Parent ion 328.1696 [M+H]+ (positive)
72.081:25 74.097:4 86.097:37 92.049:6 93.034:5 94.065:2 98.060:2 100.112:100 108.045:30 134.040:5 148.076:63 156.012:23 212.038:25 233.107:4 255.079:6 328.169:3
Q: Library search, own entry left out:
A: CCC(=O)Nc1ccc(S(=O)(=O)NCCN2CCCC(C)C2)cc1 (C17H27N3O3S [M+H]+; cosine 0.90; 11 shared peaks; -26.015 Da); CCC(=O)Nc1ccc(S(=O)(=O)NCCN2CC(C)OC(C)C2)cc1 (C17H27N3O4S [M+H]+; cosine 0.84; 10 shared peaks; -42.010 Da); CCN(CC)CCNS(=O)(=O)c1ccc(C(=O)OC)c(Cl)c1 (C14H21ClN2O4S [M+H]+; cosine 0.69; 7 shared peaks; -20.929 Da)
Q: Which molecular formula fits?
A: C15H25N3O3S
Q: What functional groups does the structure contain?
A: amide; tertiary amine; sulfonamide; benzene ring
Q: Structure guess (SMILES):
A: CCC(=O)Nc1ccc(S(=O)(=O)NCCN(CC)CC)cc1
Q: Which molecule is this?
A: N-(4-{[2-(diethylamino)ethyl]sulfamoyl}phenyl)propanamide
Q: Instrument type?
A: Bruker timsTOF Pro 2
Q: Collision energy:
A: 40 eV
Q: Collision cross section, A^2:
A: 182.8
